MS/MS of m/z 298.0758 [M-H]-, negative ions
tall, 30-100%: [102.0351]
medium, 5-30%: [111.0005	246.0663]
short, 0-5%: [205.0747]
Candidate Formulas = C16H14ClN3O (+1.8 ppm), C10H18FNO6S (-2.7 ppm), C11H20ClFNO3P (-7.6 ppm); 39 CHNOPSFCl formulas within 10 ppm
Formula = C16H14ClN3O
Fragments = 246.0663 C15H8N3O-; 111.0005 C6H4Cl-; 102.0351 C7H4N-
Groups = amide, aniline nitrogen, nitrile, benzene ring, aryl chloride
Smiles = CNC(=O)c1ccc(NCc2ccc(C#N)cc2)cc1Cl
Instrument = Bruker timsTOF Pro 2
Collision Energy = 40 eV
Ccs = 173.1
